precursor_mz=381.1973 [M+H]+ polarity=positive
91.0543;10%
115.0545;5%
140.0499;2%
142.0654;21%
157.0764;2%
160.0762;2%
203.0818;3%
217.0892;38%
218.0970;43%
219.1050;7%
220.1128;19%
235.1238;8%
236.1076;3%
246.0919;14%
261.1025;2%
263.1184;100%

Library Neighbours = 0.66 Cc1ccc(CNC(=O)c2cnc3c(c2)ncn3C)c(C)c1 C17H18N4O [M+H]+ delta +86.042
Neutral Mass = 380.1889
Formula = C26H24N2O
Precursor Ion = C26H25N2O+
Smiles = CCC(NC(=O)c1c(C)c(-c2ccccc2)nc2ccccc12)c1ccccc1
Instrument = Orbitrap ID-X
Collision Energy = NCE 60
